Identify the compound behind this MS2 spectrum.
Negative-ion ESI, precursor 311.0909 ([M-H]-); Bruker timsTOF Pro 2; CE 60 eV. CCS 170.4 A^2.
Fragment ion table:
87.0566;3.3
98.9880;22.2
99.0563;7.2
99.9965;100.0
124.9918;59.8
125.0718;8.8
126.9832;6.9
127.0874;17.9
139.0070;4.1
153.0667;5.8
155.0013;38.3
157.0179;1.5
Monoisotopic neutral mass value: 312.0989
What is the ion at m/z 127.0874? C6H11N2O-
Top-ranked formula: C13H17ClN4O3
Moieties: amide; pyrrolidine; aryl chloride
Q: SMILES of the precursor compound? CNC(=O)C1CCCN1C(=O)CNC(=O)c1cc(Cl)c[nH]1
